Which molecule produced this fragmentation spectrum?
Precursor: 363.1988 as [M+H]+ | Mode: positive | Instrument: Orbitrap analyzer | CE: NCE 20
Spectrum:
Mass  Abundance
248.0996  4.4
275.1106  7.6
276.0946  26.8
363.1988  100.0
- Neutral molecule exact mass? 362.1918
- Neutral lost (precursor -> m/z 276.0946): C5H13N
- Empirical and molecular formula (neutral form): C19H24F2N4O
- What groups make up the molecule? amide, benzene ring, piperidine, aryl fluoride
- What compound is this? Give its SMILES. C1(C(=O)NC(C)CCC)CCCN(c2cnc3cc(F)c(F)cc3n2)C1
